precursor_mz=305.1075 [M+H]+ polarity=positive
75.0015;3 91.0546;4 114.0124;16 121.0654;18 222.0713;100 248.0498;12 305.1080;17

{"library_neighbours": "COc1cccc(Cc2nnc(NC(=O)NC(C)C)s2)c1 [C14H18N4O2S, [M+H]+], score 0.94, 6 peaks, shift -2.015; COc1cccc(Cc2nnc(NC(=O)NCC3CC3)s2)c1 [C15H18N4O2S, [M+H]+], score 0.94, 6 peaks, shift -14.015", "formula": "C14H16N4O2S", "smiles": "n1nc(Cc2cccc(OC)c2)sc1NC(=O)NCC=C", "name": "1-{5-[(3-methoxyphenyl)methyl]-1,3,4-thiadiazol-2-yl}-3-(prop-2-en-1-yl)urea", "instrument": "Bruker timsTOF Pro 2", "collision_energy": "20/40/60 eV combined", "ccs": "174.6"}
